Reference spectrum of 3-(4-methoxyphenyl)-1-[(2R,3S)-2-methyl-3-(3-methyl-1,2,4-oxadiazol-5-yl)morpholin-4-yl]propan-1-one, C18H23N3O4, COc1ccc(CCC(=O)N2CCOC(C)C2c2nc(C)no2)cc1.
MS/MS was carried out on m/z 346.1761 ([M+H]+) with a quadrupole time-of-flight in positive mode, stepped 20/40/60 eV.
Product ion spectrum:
77.0399 [31](C6H5+)  82.0662 [33](C5H8N+)  91.0554 [34](C7H7+)  100.0767 [675](C5H10NO+)  121.0656 [999](C8H9O+)  184.1090 [390](C8H14N3O2+)  262.1454 [35](C15H20NO3+)  346.1773 [28](C18H24N3O4+)
Collision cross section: 171.5
